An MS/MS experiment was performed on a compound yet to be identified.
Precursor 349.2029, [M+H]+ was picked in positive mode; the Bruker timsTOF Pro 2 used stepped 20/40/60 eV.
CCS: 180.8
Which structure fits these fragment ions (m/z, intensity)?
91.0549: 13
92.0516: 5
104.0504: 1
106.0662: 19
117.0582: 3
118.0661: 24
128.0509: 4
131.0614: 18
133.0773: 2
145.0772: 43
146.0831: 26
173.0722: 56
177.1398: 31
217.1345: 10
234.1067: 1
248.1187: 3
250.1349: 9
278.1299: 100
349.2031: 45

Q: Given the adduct [M+H]+, what is the neutral mass? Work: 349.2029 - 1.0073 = 348.1956 Da.
Even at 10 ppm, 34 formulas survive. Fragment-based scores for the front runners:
C21H24N4O +1.8 ppm, 92%
C19H29N2O2P -3.0 ppm, 92%
C20H29ClN2O -3.5 ppm, 88%
C16H24F4N4 +5.5 ppm, 71%
C14H21FN10 +6.2 ppm, 91%
In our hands C21H24N4O and C19H29N2O2P covered the product ions equally; we went with C21H24N4O (+1.8 ppm, RDBE 12).
Explaining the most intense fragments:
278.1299 C17H16N3O+, loss of pyrrolidine (C4H9N)
177.1398 C11H17N2+, loss of C10H8N2O
173.0722 C10H9N2O+, loss of C11H16N2
146.0831 C9H10N2+, loss of C12H15N2O
145.0772 C9H9N2+, loss of C12H16N2O
131.0614 C8H7N2+, loss of C13H18N2O
118.0661 C8H8N+, loss of C13H17N3O
106.0662 C7H8N+, loss of C14H17N3O
91.0549 C7H7+, loss of C14H18N4O; benzyl/tropylium
Fragments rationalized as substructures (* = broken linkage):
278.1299 *Cc1ccccc1NC(=O)Cn1c(C)nc2ccccc21
177.1398 *Nc1ccccc1CN1CCCC1
173.0722 *C(=O)Cn1c(C)nc2ccccc21
146.0831 *Cn1c(C)nc2ccccc21
Compound: Cc1nc2ccccc2n1CC(=O)Nc1ccccc1CN1CCCC1; Formula: C21H24N4O
